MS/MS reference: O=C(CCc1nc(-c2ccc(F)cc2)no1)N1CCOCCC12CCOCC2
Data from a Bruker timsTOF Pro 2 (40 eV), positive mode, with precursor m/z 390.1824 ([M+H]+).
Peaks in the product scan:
strong (>30%): 191.0621 [C10H8FN2O+] 126.0554 [C6H8NO2+] 98.0601 [C5H8NO+] 81.0699 [C6H9+]
medium (5-30%): 262.0996 [C13H13FN3O2+] 219.0557 148.0562 144.0660 137.0514 [C7H6FN2+] 93.0702 [C7H9+] 91.0542 [C7H7+] 79.0542 [C6H7+] 77.0384 [C6H5+]
weak (<5%): 163.0674 [C9H8FN2+] 67.0545 [C5H7+]
